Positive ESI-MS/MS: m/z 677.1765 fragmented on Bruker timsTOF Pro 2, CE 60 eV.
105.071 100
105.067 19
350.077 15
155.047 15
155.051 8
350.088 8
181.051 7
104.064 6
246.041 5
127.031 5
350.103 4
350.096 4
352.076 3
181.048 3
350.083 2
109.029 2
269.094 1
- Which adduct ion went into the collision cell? [2M+Na]+
- Which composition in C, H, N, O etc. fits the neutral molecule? C18H17NO3S
- Fragment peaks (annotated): 155.051 C8H11OS+; 105.071 C8H9+; 104.064 C8H8+
- What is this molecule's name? 3-{[(4-methylphenyl)methanesulfonyl]methyl}-5-phenyl-1,2-oxazole
- Best-matching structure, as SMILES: Cc1ccc(CS(=O)(=O)Cc2cc(-c3ccccc3)on2)cc1
